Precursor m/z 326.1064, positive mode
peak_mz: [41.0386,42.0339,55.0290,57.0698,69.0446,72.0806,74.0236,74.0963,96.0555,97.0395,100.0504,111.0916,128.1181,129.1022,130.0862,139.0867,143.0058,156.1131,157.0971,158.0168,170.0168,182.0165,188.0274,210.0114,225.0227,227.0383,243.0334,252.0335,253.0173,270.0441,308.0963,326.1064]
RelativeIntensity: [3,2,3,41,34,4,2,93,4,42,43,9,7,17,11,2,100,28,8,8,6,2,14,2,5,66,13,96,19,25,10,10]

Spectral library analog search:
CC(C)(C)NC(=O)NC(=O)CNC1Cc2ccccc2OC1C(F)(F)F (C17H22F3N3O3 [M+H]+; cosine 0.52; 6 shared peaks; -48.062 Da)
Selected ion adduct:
[M+H]+
Formula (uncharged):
C15H17ClFN3O2
Which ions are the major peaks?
252.0335 C11H8ClFN3O+, 143.0058 C7H5ClF+, 74.0963 C4H12N+
Diagnostic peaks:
57.0698 = butyl cation
Elucidated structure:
CCCCNC(=O)Cc1noc(Cc2ccc(F)cc2Cl)n1
Which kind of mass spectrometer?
Orbitrap ID-X
Which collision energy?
NCE 30
